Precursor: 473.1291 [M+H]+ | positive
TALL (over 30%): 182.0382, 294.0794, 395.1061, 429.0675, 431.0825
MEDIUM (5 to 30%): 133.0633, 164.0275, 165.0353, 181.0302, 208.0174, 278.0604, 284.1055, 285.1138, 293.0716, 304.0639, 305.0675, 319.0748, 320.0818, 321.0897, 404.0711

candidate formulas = C21H29Cl2F3O2S (+0.2 ppm), C27H22Cl2N4 (-0.7 ppm), C12H25ClF3N6O6P (+0.9 ppm); 200 CHNOPSFCl formulas within 5 ppm
formula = C27H22Cl2N4
precursor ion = C27H23Cl2N4+
fragments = 431.0825 C24H17Cl2N4+, 429.0675 C24H15Cl2N4+, 395.1061 C24H16ClN4+, 304.0639 C18H11ClN3+, 285.1138 C18H13N4+
class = Benzodiazines
name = clofazimine
smiles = CC(C)N=c1cc2n(-c3ccc(Cl)cc3)c3ccccc3nc-2cc1Nc1ccc(Cl)cc1
instrument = Orbitrap ID-X
collision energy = 60% (normalized)
